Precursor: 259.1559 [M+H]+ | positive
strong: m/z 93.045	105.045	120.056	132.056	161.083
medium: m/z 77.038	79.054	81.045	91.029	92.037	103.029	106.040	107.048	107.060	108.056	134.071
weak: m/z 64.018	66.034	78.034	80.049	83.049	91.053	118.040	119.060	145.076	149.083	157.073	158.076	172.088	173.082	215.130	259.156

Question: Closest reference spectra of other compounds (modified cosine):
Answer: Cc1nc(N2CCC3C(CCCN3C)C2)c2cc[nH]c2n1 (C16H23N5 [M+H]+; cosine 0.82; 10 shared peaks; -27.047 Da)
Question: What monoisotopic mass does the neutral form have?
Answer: 258.1481
Question: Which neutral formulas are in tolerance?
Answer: C14H18N4O (+2.2 ppm), C11H19FN4O2 (-2.2 ppm), C14H26S2 (+4.0 ppm), C13H22O5 (+7.4 ppm), C7H15FN10 (+8.2 ppm); 10 CHNOPSFCl formulas within 10 ppm
Question: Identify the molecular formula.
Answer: C14H18N4O
Question: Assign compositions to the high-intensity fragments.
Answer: 161.083 C8H9N4+, 134.071 C7H8N3+, 132.056 C7H6N3+, 120.056 C6H6N3+, 107.048 C7H7O+, 103.029 C6H3N2+, 79.054 C6H7+, 77.038 C6H5+
Question: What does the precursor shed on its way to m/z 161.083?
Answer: C6H10O
Question: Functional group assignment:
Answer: pyrrolidine; pyrimidine
Question: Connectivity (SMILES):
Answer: Cc1nc(N2CCC3(CCOC3)C2)c2cc[nH]c2n1
Question: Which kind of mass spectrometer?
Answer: Bruker timsTOF Pro 2
Question: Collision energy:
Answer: 60 eV
Question: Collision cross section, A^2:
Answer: 161.2
